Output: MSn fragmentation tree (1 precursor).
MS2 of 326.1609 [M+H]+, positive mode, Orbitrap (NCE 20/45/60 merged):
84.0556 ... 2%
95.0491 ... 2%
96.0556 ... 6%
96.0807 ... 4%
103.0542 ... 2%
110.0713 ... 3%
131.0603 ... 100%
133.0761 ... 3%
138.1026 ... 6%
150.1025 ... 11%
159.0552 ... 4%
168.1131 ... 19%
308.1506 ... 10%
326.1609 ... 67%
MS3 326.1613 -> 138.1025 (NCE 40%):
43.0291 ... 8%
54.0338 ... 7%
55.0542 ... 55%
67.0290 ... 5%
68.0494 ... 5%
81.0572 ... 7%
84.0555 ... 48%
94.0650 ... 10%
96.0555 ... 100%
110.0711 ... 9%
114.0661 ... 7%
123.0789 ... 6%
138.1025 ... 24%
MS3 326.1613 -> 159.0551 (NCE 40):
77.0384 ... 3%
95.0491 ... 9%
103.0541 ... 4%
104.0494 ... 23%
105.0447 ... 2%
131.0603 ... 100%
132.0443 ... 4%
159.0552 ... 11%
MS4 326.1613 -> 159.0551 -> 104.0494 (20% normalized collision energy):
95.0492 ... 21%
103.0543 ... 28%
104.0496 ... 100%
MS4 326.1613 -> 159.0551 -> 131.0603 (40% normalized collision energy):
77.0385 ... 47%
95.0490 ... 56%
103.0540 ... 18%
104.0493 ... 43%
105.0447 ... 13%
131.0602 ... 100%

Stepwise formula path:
C17H20N5O2+ -(C10H8N2O2)-> C7H12N3+
C17H20N5O2+ -(C8H13N3O)-> C9H7N2O+ -(C2HNO)-> C7H6N+
C17H20N5O2+ -(C8H13N3O)-> C9H7N2O+ -(CO)-> C8H7N2+
Formula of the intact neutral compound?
C17H19N5O2
Deduced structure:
O=C(Cc1ccc2cn[nH]c2c1)Nc1cc(C2CCOCC2)[nH]n1
